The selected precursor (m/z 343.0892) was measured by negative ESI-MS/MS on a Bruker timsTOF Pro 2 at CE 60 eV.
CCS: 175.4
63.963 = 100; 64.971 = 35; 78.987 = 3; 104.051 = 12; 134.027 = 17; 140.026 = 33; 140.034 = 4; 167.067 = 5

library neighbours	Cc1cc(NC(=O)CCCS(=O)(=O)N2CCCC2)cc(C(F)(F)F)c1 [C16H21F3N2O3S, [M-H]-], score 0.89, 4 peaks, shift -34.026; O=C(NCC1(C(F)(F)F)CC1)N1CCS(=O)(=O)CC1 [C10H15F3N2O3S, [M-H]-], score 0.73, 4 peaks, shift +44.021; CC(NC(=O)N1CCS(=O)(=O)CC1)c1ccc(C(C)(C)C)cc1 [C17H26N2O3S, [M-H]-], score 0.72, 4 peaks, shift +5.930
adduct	[M-H]-
neutral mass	344.0961
candidate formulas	C15H21ClN2O3S (+1.0 ppm), C11H20O12 (+2.9 ppm), C11H19F2N2O6P (+4.6 ppm), C16H19F2O4P (-7.0 ppm), C10H17N8O2PS (+9.3 ppm); 93 CHNOPSFCl formulas within 10 ppm
formula	C15H21ClN2O3S
name	N-(2-chloro-5-methylphenyl)-4-(pyrrolidine-1-sulfonyl)butanamide
smiles	Cc1ccc(Cl)c(NC(=O)CCCS(=O)(=O)N2CCCC2)c1
